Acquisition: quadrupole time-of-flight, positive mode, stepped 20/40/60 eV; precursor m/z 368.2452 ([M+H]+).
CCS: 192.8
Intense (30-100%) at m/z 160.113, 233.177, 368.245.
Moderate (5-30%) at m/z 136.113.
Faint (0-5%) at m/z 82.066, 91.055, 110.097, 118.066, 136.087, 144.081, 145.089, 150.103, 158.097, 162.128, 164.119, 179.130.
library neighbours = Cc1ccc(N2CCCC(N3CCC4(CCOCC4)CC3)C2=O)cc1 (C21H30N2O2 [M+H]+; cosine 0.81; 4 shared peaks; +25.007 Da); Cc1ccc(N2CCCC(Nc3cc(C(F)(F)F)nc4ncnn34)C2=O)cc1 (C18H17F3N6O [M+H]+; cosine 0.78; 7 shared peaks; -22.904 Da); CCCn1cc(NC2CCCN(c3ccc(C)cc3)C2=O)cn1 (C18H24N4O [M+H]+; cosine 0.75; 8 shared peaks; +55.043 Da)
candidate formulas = C21H29N5O (+1.9 ppm), C20H34ClN3O (-3.0 ppm), C21H37NS2 (+3.2 ppm); 23 CHNOPSFCl formulas within 10 ppm
formula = C21H29N5O
rdbe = 10
groups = lactam, tertiary amine, benzene ring, piperidine
smiles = CCc1nc(C2CCN(C3CCCN(c4ccc(C)cc4)C3=O)CC2)n[nH]1
name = 4-(5-ethyl-1H-1,2,4-triazol-3-yl)-1'-(4-methylphenyl)-[1,3'-bipiperidin]-2'-one
